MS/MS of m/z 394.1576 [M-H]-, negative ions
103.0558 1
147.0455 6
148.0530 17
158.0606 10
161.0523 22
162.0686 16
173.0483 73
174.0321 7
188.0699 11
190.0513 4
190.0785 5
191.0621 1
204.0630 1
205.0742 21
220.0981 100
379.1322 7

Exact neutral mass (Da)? 395.1645
Molecular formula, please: C22H22FN3O3
Note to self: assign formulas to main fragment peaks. 220.0981 C12H14NO3-, 205.0742 C11H11NO3-, 188.0699 C11H10NO2-, 161.0523 C9H6FN2-, 158.0606 C10H8NO-
Propose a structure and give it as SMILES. COc1ccc(OC)c(C2CC2C(=O)NCc2nc(-c3ccc(F)cc3)c[nH]2)c1
Instrument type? Bruker timsTOF Pro 2
Energy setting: 40 eV
Collision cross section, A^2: 201.6
